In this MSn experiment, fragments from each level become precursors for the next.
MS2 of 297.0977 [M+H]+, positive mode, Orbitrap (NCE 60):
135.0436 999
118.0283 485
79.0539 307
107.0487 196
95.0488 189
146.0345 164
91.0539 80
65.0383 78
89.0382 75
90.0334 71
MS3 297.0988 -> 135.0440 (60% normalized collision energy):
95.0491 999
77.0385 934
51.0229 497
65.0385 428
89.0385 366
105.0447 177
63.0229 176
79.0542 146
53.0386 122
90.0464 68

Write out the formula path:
C15H13N4O3+ -(C7H6N4O)-> C8H7O2+
- Best-fit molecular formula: C15H12N4O3
- Structure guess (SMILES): O=C(O)c1cccc(CNC(=O)c2ccc3n[nH]nc3c2)c1
